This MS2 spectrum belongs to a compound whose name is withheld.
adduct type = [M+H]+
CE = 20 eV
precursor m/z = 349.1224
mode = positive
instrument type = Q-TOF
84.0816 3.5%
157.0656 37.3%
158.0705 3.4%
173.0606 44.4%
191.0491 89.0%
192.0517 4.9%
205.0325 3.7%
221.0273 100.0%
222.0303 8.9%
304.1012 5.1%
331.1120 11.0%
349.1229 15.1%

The [M+H]+ assignment implies a neutral mass of 349.1224 - 1.0073 = 348.1151 Da.
10 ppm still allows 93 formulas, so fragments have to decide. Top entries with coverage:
C9H22ClFN6O3S +1.3 ppm, 96%
C15H14F2N6O2 +1.4 ppm, 96%
C17H20N2O4S +2.1 ppm, 94%
C15H22F2N2OS2 +2.8 ppm, 71%
Coverage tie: C17H20N2O4S and C15H14F2N6O2. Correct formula C17H20N2O4S, mass error +2.1 ppm, RDBE 9.
Top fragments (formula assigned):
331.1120 C17H19N2O3S+, loss of water (H2O)
304.1012 C16H18NO3S+, loss of formamide (or NH3 + CO) (CH3NO)
221.0273 C11H9O3S+, loss of C6H12N2O
205.0325 C11H9O2S+, loss of C6H12N2O2
157.0656 C11H9O+, loss of C6H12N2O3S
84.0816 C5H10N+, loss of C12H11NO4S
These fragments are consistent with 4-methoxy-N-(2-oxoazepan-3-yl)naphthalene-1-sulfonamide, C17H20N2O4S (COc1ccc(S(=O)(=O)NC2CCCCNC2=O)c2ccccc12).
